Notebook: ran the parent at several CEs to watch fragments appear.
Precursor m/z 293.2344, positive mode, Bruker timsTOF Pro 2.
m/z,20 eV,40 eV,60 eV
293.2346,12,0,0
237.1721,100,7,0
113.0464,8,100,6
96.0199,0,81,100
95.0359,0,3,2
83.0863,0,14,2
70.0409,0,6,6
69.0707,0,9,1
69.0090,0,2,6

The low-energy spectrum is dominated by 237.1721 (C12H21N4O+), the high-energy spectrum by 96.0199 (C3H2N3O+).
{"adduct": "[M+H]+", "fragments": "237.1721 C12H21N4O+; 113.0464 C3H5N4O+; 96.0199 C3H2N3O+; 83.0863 C6H11+", "formula": "C16H28N4O", "smiles": "CC1(CNC(=O)c2ncn(C(C)(C)C)n2)CCCCCC1", "name": "1-tert-butyl-N-[(1-methylcycloheptyl)methyl]-1H-1,2,4-triazole-3-carboxamide"}
